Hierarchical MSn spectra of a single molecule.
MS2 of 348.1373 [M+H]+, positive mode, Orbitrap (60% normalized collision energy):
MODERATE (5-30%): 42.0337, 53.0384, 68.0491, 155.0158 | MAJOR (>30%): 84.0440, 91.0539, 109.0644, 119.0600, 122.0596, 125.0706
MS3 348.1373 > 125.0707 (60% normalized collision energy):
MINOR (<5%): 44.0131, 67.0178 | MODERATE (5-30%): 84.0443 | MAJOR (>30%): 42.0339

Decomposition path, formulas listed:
C17H22N3O3S+ -(C11H13NO2S)-> C6H9N2O+
1. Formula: C17H21N3O3S
2. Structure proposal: c1(C)nc(C)cc(OC2CCN(S(=O)(=O)c3ccc(C)cc3)C2)n1
